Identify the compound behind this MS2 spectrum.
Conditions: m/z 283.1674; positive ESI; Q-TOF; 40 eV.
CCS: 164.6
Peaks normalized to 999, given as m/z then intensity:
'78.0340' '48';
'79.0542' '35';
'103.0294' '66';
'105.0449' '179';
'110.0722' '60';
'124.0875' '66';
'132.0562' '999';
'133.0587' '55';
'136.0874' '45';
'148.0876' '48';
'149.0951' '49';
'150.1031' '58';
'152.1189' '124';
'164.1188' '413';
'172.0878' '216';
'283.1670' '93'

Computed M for [M+H]+: 283.1674 - 1.0073 = 282.1601
Exam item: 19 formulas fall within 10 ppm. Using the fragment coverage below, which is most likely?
C12H19FN6O -1.1 ppm, 87%
C15H18N6 +2.9 ppm, 95%
C12H22N6S -9.0 ppm, 87%
Note: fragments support C15H18N6 best. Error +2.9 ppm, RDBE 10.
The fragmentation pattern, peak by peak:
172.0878 C10H10N3+, loss of C5H9N3
164.1188 C9H14N3+, loss of C6H5N3
152.1189 C8H14N3+, loss of C7H5N3
150.1031 C8H12N3+, loss of C7H7N3
132.0562 C7H6N3+, loss of C8H13N3
124.0875 C6H10N3+, loss of C9H9N3
110.0722 C5H8N3+, loss of C10H11N3
105.0449 C6H5N2+, loss of C9H14N4
103.0294 C6H3N2+, loss of C9H16N4
Hit: 2-[({3-ethyl-5H,6H,7H,8H-[1,2,4]triazolo[4,3-a]pyridin-6-yl}methyl)amino]pyridine-3-carbonitrile, C15H18N6, CCc1nnc2n1CC(CNc1ncccc1C#N)CC2
